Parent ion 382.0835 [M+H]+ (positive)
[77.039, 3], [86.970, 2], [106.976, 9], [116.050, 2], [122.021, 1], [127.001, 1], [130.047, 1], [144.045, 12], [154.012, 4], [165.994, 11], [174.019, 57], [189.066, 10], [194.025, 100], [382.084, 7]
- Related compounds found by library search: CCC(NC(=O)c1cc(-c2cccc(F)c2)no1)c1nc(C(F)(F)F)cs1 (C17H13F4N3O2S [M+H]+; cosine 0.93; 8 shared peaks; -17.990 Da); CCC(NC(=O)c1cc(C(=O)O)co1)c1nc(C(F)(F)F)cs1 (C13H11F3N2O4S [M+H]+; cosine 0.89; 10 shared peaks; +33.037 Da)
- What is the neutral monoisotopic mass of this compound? 381.0759
- Which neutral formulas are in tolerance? C17H14F3N3O2S (+0.9 ppm), C21H16ClNO4 (-1.5 ppm), C13H21FN3O3PS2 (+4.3 ppm), C9H19ClF3N7S2 (-5.7 ppm), C12H15N9O2S2 (-7.3 ppm); 157 CHNOPSFCl formulas within 10 ppm
- Elemental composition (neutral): C17H14F3N3O2S
- Top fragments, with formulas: 194.025 C7H7F3NS+; 189.066 C10H9N2O2+; 174.019 C7H6F2NS+; 165.994 C5H3F3NS+; 154.012 C7H5FNS+; 144.045 C9H6NO+
- What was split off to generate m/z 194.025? C10H8N2O2
- Anyone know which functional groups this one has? amide, benzene ring, thiazole, trifluoromethyl
- Suggested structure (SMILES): C(F)(F)(F)c1csc(C(CC)NC(=O)c2cc(-c3ccccc3)no2)n1
- What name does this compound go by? 3-phenyl-N-{1-[4-(trifluoromethyl)-1,3-thiazol-2-yl]propyl}-1,2-oxazole-5-carboxamide
- Instrument: Bruker timsTOF Pro 2
- Energy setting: stepped 20/40/60 eV
- CCS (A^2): 189.1
